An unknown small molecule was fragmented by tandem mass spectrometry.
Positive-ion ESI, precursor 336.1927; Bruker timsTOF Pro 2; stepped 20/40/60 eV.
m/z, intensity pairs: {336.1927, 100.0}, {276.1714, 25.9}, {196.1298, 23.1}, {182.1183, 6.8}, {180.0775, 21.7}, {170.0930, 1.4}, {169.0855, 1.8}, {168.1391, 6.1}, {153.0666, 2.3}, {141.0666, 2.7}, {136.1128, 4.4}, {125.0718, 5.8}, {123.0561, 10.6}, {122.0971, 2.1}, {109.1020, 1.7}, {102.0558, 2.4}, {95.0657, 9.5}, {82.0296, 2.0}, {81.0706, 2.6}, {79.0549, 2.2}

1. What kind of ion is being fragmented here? [M+H]+
2. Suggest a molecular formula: C17H25N3O4
3. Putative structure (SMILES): COC(=O)C1CC2CCCCC2N1Cc1cc(=O)n(C)c(=O)n1C
4. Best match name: methyl 1-[(1,3-dimethyl-2,6-dioxo-1,2,3,6-tetrahydropyrimidin-4-yl)methyl]-octahydro-1H-indole-2-carboxylate
